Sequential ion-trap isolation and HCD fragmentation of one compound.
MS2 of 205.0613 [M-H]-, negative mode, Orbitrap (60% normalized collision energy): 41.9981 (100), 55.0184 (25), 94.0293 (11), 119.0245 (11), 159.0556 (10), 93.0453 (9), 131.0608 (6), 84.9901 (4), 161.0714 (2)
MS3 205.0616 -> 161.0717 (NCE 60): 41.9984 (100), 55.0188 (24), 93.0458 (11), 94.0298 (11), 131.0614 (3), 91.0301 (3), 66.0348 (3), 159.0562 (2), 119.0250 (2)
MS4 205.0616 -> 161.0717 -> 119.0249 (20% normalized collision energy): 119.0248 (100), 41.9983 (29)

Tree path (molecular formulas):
C10H9N2O3- -(CO2)-> C9H9N2O- -(C3H6)-> C6H3N2O-
1. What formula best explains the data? C10H10N2O3
2. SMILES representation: CC1(C(=O)O)CC(=O)N=C2C=CC=CN21
